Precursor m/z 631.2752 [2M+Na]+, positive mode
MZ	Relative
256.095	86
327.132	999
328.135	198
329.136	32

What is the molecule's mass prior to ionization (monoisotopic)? 304.1423. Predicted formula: C16H20N2O4. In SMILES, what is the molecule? CN(CC(=O)O)C(=O)CCCN1C(=O)CCc2ccccc21. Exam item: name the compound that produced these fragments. 2-[N-methyl-4-(2-oxo-1,2,3,4-tetrahydroquinolin-1-yl)butanamido]acetic acid. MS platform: Bruker timsTOF Pro 2. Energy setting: 40 eV. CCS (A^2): 246.9.
